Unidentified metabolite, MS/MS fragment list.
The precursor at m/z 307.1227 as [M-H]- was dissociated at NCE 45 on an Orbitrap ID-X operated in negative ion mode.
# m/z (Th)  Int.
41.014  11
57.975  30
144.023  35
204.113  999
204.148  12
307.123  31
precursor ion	C14H19N4O2S-
fragments	144.023 C4H6N3OS-
formula	C14H20N4O2S
smiles	s1c(COC)nnc1NC(=O)C(CC(C)C)n1cccc1
name	N-[5-(methoxymethyl)-1,3,4-thiadiazol-2-yl]-4-methyl-2-(1H-pyrrol-1-yl)pentanamide
